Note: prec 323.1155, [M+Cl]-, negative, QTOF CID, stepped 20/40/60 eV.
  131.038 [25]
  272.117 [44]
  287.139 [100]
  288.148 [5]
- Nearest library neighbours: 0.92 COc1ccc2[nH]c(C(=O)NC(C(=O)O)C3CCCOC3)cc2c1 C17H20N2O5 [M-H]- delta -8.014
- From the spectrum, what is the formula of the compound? C16H20N2O3
- Looking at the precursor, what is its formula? C16H20ClN2O3-
- Note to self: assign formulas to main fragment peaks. 288.148 C16H20N2O3-, 287.139 C16H19N2O3-, 272.117 C15H16N2O3-
- SMILES: COc1ccc2[nH]c(C(=O)NCC3CCCC3O)cc2c1
